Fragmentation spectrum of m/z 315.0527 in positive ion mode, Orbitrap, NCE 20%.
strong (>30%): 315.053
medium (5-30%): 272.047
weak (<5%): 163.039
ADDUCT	[M+H]+
NEUTRAL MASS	314.0458
CANDIDATE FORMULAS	C12H15ClF3O2P (+1.3 ppm), C16H11ClN2O3 (-1.3 ppm), C9H10F4N4O2S (-2.0 ppm), C7H13F3O10 (-2.1 ppm); 37 CHNOPSFCl formulas within 5 ppm
FORMULA	C16H11ClN2O3
RDBE	12
GROUPS	benzene ring; aryl chloride
SMILES	Clc1cccc(-c2nnc(-c3ccc4c(c3)OCCO4)o2)c1
